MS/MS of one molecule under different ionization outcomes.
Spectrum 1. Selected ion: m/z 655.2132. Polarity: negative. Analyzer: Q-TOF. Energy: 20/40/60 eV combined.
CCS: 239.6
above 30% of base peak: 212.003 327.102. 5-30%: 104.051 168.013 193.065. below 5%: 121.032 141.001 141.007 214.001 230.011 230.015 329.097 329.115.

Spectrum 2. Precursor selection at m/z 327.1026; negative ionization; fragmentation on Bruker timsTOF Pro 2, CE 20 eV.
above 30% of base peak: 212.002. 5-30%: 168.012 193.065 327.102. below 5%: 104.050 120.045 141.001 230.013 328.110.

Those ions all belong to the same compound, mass 328.1102 from 655.2132 as [2M-H]-, 328.1099 from 327.1026 as [M-H]-.
FORMULA: C14H20N2O5S
FRAGMENTS: from the [M-H]- precursor, 212.002 C8H6NO4S-, 193.065 C6H13N2O3S-, 168.012 C7H6NO2S-
SMILES: CC1(C)CN(S(=O)(=O)NCc2cccc(C(=O)O)c2)CCO1
